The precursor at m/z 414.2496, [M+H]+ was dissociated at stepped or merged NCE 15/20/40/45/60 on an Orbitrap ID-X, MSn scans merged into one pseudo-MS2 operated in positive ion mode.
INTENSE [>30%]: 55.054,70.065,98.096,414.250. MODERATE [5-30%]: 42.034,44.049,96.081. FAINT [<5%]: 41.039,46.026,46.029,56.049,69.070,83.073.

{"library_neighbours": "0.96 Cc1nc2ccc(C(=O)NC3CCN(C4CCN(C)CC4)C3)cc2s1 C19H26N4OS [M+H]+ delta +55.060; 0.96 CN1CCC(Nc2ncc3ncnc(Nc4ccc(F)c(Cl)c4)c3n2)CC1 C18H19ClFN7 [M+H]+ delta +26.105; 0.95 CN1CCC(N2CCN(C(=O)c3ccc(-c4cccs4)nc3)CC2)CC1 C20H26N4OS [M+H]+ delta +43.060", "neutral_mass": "413.2427", "formula": "C22H31N5O3", "diagnostic_ions": "70.065 = pyrrolinium (proline/pyrrolidine immonium)", "smiles": "CCn1c(=O)[nH]c2cc(C(=O)N(C)C3CCN(C4CCN(C)CC4)C3)ccc2c1=O"}
